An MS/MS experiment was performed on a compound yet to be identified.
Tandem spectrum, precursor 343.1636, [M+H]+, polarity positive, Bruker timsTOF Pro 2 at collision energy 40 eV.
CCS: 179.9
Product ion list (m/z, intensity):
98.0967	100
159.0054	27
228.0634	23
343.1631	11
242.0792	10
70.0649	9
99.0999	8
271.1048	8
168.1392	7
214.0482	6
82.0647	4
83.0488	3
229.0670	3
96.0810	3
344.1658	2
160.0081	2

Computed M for [M+H]+: 343.1636 - 1.0073 = 342.1563
Taking C17H21F3N2O2 from the 55 candidates at 10 ppm (+2.4 ppm error, RDBE 7).
Fragment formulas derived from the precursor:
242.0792 C12H11F3NO+, loss of C5H11NO
228.0634 C11H9F3NO+, loss of C6H13NO
159.0054 C7H2F3O+, loss of C10H20N2O
98.0967 C6H12N+, loss of C11H10F3NO2
70.0649 C4H8N+, loss of C13H14F3NO2
Structural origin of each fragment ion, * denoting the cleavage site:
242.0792 *CCC(CC*)NC(=O)c1cc(F)c(F)c(F)c1
159.0054 *C(=O)c1cc(F)c(F)c(F)c1
98.0967 *CN1CCC(*)CC1
So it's O=C(NC1CCN(CC2CCOC2)CC1)c1cc(F)c(F)c(F)c1, which fits C17H21F3N2O2.
